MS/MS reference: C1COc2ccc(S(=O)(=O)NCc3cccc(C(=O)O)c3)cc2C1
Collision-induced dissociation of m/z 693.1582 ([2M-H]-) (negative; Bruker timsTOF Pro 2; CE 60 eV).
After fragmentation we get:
major [above 30% of base peak]: 133.065 [C9H9O-]	302.086 [C16H16NO3S-]	346.076 [C17H16NO5S-]
moderate [5-30%]: 196.020	197.027 [C9H9O3S-]
minor [below 5%]: 148.053
Ion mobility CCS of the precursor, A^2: 240.7
